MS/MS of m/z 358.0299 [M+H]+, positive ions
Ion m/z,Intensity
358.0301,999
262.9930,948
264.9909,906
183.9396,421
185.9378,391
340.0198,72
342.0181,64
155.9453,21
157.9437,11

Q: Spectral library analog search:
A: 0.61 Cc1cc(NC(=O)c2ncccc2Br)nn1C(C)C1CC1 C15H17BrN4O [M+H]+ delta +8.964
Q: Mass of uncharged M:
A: 357.0225
Q: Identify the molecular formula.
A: C15H12BrN5O
Q: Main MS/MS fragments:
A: 340.0198 C15H11BrN5+; 262.9930 C10H8BrN4+; 183.9396 C6H3BrNO+
Q: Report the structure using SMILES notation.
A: Cc1cc(NC(=O)c2cncc(Br)c2)n(-c2ccccn2)n1
Q: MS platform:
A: Bruker timsTOF Pro 2
Q: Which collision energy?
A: 20 eV
Q: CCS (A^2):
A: 175.8
